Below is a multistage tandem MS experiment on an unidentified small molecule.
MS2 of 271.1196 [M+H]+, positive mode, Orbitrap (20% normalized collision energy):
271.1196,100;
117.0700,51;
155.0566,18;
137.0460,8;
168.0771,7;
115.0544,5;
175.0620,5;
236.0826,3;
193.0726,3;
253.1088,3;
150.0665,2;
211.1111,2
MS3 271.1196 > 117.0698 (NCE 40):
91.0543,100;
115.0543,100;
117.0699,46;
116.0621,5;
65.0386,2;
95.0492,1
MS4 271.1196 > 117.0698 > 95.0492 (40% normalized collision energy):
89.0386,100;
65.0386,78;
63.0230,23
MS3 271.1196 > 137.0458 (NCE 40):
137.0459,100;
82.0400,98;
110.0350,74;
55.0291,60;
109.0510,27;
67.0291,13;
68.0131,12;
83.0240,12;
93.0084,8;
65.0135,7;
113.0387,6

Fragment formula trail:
C14H15N4O2+ -(C5H6N4O2)-> C9H9+
C14H15N4O2+ -(C9H10O)-> C5H5N4O+
{"formula": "C14H14N4O2", "smiles": "O=C(NO)c1cnc(NC2(c3ccccc3)CC2)nc1"}
